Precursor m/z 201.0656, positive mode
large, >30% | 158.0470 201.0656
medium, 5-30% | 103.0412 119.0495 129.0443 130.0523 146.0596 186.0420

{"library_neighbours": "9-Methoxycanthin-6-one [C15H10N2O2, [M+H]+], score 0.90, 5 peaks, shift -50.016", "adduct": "[M+H-H2O]+", "candidate_formulas": "C9H12F2N2S (-0.2 ppm), C11H10N2O3 (-1.2 ppm), C7H14F3O2P (+2.5 ppm), C6H11ClN6O (+2.8 ppm), C6H10F4N2O2 (+4.8 ppm); 6 CHNOPSFCl formulas within 5 ppm", "formula": "C11H10N2O3", "precursor_ion": "C11H9N2O2+", "fragments": "186.0420 C10H6N2O2+; 158.0470 C9H6N2O+; 130.0523 C8H6N2+", "neutral_losses": "CH3 (a methyl radical) to 186.0420", "groups": "carboxylic acid, benzene ring", "smiles": "Cn1nc(CC(=O)O)c2ccccc2c1=O", "instrument": "Orbitrap ID-X", "collision_energy": "NCE 20/45/60 merged"}
